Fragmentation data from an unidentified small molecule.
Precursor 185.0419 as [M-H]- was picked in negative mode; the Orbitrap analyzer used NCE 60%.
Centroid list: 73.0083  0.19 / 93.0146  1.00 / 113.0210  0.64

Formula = C9H8F2O2
Smiles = O=C(O)CCc1ccc(F)c(F)c1
Name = 3,4-Difluorohydrocinnamic acid
